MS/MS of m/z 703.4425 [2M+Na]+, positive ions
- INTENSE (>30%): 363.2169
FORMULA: C20H28N4O
INSTRUMENT: Bruker timsTOF Pro 2
COLLISION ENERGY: 40 eV
CCS: 267.0
